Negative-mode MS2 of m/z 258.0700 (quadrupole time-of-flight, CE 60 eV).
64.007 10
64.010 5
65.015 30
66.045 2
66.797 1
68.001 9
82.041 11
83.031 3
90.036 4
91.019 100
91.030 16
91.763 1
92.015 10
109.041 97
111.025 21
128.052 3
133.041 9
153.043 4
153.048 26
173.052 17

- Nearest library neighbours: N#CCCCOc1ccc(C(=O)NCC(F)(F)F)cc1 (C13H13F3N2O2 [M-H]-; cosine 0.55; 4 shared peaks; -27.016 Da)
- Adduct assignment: [M-H]-
- Identify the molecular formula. C10H11F2N3O3
- Assign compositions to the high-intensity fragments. 111.025 C6H4FO-, 109.041 C5H5N2O-, 91.019 C6H3O-
- What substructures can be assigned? carboxylic acid; amide; pyrazole
- Propose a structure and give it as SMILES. O=C(CC1CC(F)(F)C1)Nc1cc(C(=O)O)[nH]n1
- Assigned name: 3-[2-(3,3-difluorocyclobutyl)acetamido]-1H-pyrazole-5-carboxylic acid
